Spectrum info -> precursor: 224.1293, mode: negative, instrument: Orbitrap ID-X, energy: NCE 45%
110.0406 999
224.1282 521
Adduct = [M-H]-
Candidate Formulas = C12H19NO3 (+0.4 ppm), C10H21F2NS (+1.3 ppm), C7H20ClN5O (+4.2 ppm), C9H20FNO4 (-4.7 ppm), C6H20N5O2P (+5.0 ppm)
Formula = C12H19NO3
Precursor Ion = C12H18NO3-
Rdbe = 4
